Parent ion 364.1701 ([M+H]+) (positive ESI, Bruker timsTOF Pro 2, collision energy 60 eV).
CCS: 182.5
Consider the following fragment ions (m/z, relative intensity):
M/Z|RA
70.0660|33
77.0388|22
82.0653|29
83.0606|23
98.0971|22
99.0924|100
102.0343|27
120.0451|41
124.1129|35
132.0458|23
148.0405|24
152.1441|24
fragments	152.1441 C10H18N+; 132.0458 C8H6NO+; 124.1129 C8H14N+; 120.0451 C7H6NO+; 102.0343 C7H4N+; 99.0924 C5H11N2+; 82.0653 C5H8N+; 70.0660 C4H8N+
formula	C18H25N3O3S
rdbe	8
smiles	O=S(=O)(Cc1noc2ccccc12)NC1CCN(CC2CCCC2)C1
